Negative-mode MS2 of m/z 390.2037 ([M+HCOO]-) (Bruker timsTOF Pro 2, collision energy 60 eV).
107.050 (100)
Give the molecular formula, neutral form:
C19H27N3O3
Fragmentation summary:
107.050 C7H7O-
Present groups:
urea; benzene ring
Which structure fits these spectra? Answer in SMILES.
O(c1cccc(C)c1)C(C)CNC(=O)NC(C)Cc1c(C)noc1C
